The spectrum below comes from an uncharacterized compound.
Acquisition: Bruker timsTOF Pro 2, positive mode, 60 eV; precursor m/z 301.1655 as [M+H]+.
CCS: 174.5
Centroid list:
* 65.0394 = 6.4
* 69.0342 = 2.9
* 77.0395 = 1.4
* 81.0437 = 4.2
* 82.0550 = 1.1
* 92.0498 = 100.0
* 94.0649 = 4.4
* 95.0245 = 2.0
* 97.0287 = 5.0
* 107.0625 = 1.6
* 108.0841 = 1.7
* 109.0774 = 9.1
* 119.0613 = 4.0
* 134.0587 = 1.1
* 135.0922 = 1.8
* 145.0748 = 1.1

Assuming [M+H]+, subtracting the adduct gives 301.1655 - 1.0073 = 300.1582 Da for the neutral.
Candidates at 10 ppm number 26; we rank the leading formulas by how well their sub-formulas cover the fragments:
C9H17FN10O +3.8 ppm, 98%
C16H20N4O2 -1.3 ppm, 97%
C13H21FN4O3 -5.1 ppm, 97%
Fragment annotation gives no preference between C16H20N4O2 and C9H17FN10O; C16H20N4O2 is the formula (-1.3 ppm, RDBE 9).
My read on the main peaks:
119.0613 C7H7N2+, loss of C9H14N2O2
109.0774 C6H9N2+, loss of C10H12N2O2
97.0287 C5H5O2+, loss of C11H16N4
94.0649 C6H8N+, loss of C10H13N3O2
92.0498 C6H6N+, loss of C10H15N3O2
81.0437 C4H5N2+, loss of C12H16N2O2
65.0394 C5H5+, loss of C11H16N4O2
Pretty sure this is (2S,3S)-2-(1-ethyl-1H-pyrazol-4-yl)-N-[(pyridin-2-yl)methyl]oxolane-3-carboxamide, C16H20N4O2, SMILES CCn1cc(C2OCCC2C(=O)NCc2ccccn2)cn1.
